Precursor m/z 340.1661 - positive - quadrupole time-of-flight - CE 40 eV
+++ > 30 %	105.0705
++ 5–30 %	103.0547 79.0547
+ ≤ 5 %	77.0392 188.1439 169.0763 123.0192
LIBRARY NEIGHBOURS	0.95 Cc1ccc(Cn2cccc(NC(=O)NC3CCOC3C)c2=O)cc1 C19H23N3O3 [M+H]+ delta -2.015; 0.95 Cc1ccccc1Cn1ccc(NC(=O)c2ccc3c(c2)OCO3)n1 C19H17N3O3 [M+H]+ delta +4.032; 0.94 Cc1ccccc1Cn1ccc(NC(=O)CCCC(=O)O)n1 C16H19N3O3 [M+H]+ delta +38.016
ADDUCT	[M+H]+
FORMULA	C19H21N3O3
FRAGMENTS	105.0705 C8H9+; 103.0547 C8H7+; 79.0547 C6H7+; 77.0392 C6H5+
NAME	5-[cyclopentyl(2-phenylethyl)carbamoyl]pyrazine-2-carboxylic acid
SMILES	O=C(O)c1cnc(C(=O)N(CCc2ccccc2)C2CCCC2)cn1
